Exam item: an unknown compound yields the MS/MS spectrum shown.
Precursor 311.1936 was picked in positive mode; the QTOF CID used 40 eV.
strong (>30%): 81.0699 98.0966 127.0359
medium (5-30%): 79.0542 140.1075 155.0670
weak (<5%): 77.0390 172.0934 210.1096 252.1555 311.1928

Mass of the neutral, [M+H]+ basis: 311.1936 - 1.0073 = 310.1863 Da
Accurate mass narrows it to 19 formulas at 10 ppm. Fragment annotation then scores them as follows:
C12H30N4OS2 +0.7 ppm, 69%
C12H22N8O2 -0.8 ppm, 89%
C17H24F2N2O +2.1 ppm, 100%
The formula C17H24F2N2O best accounts for the observed fragments, at +2.1 ppm and RDBE 6.
The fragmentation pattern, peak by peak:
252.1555 C15H20F2N+, loss of C2H5NO
155.0670 C9H9F2+, loss of C8H16N2O
140.1075 C8H14NO+, loss of C9H11F2N
127.0359 C7H5F2+, loss of C10H20N2O
98.0966 C6H12N+, loss of C11H13F2NO
81.0699 C6H9+, loss of C11H16F2N2O
79.0542 C6H7+, loss of C11H18F2N2O
The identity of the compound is CC(=O)NC1CCC(NCC(C)c2ccc(F)c(F)c2)CC1, formula C17H24F2N2O.
